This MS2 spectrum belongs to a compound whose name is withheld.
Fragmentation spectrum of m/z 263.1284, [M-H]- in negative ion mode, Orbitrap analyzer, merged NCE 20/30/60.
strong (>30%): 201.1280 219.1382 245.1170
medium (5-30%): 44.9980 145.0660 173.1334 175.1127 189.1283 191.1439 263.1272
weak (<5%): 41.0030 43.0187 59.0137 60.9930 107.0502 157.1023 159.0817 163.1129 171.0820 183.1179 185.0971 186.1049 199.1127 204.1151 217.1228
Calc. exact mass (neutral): 264.1362. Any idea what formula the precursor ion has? C15H19O4-. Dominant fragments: 245.1170 C15H17O3-, 219.1382 C14H19O2-, 201.1280 C14H17O-, 191.1439 C13H19O-, 175.1127 C12H15O-. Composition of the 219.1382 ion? C14H19O2-. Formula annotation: C15H20O4. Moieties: lactone; alcohol. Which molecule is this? Blennin B. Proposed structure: CC1=C2CC(C)(C)CC2C(O)C2=C(C1)C(=O)OC2O.
